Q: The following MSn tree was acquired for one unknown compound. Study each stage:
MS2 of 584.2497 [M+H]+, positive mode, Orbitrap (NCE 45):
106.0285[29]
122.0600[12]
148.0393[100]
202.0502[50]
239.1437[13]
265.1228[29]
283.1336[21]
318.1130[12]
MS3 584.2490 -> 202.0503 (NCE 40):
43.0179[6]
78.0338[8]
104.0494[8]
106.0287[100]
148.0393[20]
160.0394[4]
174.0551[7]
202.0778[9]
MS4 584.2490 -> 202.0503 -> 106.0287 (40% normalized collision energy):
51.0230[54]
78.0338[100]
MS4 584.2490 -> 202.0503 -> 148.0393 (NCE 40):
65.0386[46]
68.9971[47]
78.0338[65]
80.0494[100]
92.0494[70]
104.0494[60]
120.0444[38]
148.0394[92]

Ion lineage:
C31H38NO10+ -(C20H30O7)-> C11H8NO3+ -(C3H2O)-> C8H6NO2+
Molecular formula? C31H37NO10. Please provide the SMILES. CC(=O)OCC1(C)C(OC(C)=O)CCC2(C)C1CC(OC(C)=O)C1(C)Oc3cc(-c4cccnc4)oc(=O)c3C(O)C21. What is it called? Pyripyropene A. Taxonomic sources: Aspergillus fumigatus, Neosartorya pseudofischeri and 2 more.
